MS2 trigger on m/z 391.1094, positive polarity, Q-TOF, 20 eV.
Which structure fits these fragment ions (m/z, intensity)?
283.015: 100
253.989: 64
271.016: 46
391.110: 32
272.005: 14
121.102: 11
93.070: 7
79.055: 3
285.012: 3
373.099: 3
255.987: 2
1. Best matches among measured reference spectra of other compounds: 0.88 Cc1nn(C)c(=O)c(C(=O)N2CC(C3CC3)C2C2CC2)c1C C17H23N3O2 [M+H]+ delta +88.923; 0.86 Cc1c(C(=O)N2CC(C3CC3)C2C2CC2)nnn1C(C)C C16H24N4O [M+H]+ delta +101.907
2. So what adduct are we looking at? [M+H]+
3. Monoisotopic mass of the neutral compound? 390.1014
4. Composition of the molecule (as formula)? C19H20Cl2N4O
5. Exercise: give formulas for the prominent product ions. 283.015 C11H9Cl2N4O+; 271.016 C10H9Cl2N4O+; 253.989 C10H6Cl2N3O+; 121.102 C9H13+; 93.070 C7H9+
6. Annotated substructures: amide; benzene ring; aryl chloride
7. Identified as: 1-(2,6-dichlorophenyl)-3-(2,3-dicyclopropylazetidine-1-carbonyl)-5-methyl-1H-1,2,4-triazole
8. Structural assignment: Cc1nc(C(=O)N2CC(C3CC3)C2C2CC2)nn1-c1c(Cl)cccc1Cl
